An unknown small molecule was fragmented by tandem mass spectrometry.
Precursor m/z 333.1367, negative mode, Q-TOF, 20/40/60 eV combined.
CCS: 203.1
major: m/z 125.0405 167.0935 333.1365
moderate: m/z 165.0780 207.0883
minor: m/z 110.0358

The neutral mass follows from [M-H]- as 333.1367 + 1.0073 = 334.1440 Da.
55 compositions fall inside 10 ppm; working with C16H19FN4O3 (-0.4 ppm; RDBE 9).
Going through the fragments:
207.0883 C9H11N4O2-, loss of C7H7FO
167.0935 C7H11N4O-, loss of C9H7FO2
165.0780 C7H9N4O-, loss of C9H9FO2
125.0405 C7H6FO-, loss of C9H12N4O2
110.0358 C4H4N3O-, loss of C12H14FNO2
Each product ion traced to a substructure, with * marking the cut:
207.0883 *CC(=O)N1CCC(c2nc(=O)[nH][nH]2)CC1
167.0935 *N1CCC(c2nc(=O)[nH][nH]2)CC1
165.0780 *N1CCC(c2nc(=O)[nH][nH]2)CC1
125.0405 *Oc1cc(C)ccc1F
Conclusion: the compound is Cc1ccc(F)c(OCC(=O)N2CCC(c3nc(=O)[nH][nH]3)CC2)c1, formula C16H19FN4O3.
Isomers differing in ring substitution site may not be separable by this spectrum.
